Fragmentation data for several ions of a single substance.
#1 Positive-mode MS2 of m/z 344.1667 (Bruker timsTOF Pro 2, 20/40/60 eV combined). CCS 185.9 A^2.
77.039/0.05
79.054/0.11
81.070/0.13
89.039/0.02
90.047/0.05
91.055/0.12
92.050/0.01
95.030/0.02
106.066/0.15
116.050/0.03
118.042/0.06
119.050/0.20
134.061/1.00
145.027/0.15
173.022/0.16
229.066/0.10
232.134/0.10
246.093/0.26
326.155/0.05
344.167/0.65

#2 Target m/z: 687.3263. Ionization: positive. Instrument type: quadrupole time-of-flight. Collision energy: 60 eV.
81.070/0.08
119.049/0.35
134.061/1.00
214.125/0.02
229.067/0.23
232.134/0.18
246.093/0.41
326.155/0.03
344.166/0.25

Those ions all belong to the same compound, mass 343.1594 from 344.1667 as [M+H]+; 343.1595 from 687.3263 as [2M+H]+.
Question: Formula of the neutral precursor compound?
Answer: C20H22FNO3
Question: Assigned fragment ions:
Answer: from the [2M+H]+ precursor, 246.093 C14H13FNO2+, 232.134 C14H18NO2+, 229.067 C14H10FO2+, 119.049 C8H7O+, 81.070 C6H9+
Question: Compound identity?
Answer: 3-[(3-fluorophenoxy)methyl]-N-(4-hydroxycyclohexyl)benzamide
Question: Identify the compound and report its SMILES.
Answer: O=C(NC1CCC(O)CC1)c1cccc(COc2cccc(F)c2)c1
